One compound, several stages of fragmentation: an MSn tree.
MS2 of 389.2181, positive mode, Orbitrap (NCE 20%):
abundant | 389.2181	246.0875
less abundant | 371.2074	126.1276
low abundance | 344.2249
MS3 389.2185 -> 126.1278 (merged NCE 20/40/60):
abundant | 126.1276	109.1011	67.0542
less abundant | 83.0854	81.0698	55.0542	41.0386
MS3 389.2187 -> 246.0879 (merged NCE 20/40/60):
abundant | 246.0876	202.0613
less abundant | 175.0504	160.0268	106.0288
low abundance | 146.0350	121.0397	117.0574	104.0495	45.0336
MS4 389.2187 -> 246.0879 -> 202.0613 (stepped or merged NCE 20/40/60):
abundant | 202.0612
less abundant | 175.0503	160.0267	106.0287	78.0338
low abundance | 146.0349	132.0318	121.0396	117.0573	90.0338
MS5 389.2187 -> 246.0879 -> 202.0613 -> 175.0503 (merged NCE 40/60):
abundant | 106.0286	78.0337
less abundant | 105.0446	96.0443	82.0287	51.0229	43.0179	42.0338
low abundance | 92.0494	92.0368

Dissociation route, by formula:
C20H29N4O4+ -(C12H13N3O4)-> C8H16N+
C20H29N4O4+ -(C8H17NO)-> C12H12N3O3+ -(C2H4O)-> C10H8N3O2+ -(CHN)-> C9H7N2O2+
Adduct: [M+H]+
Formula: C20H28N4O4
Smiles: O=C(NCC1(O)CCCCCC1)Nc1ccc2nc(N3CCOCC3)oc2c1
